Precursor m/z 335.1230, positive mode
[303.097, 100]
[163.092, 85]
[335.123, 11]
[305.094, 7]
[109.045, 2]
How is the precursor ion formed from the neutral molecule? [M+H]+. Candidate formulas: C17H19FN2O2S (+1.8 ppm), C16H24ClFO2S (-3.7 ppm), C9H23FN4O4S2 (+3.7 ppm), C12H14N8O4 (+5.8 ppm), C13H23Cl2F3N2 (-9.9 ppm); 77 CHNOPSFCl formulas within 10 ppm. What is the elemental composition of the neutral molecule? C17H19FN2O2S. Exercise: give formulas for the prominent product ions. 303.097 C16H16FN2OS+, 163.092 C11H12F+. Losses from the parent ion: CH4O (methanol) to 303.097. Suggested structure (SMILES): COCc1csc(NC(=O)C2(c3ccc(F)cc3)CCCC2)n1. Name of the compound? 1-(4-fluorophenyl)-N-[4-(methoxymethyl)-1,3-thiazol-2-yl]cyclopentane-1-carboxamide. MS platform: Bruker timsTOF Pro 2. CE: 20 eV. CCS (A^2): 178.2.
